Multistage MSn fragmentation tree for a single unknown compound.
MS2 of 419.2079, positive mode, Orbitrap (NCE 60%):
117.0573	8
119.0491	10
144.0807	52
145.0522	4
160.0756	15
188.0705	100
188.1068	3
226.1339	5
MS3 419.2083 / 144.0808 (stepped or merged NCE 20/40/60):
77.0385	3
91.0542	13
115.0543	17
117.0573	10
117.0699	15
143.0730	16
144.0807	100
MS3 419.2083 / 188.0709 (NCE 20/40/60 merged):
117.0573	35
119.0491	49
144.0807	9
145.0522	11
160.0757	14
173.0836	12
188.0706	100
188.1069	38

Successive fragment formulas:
C24H27N4O3+, minus C14H17N3O3 gives C10H10N+
C24H27N4O3+, minus C13H17N3O gives C11H10NO2+
In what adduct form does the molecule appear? [M+H]+
What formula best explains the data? C24H26N4O3
Annotation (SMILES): c1(CCNC(=O)C(C)NC(=O)c2cc3cc(OC)ccc3n2C)c[nH]c2ccccc12
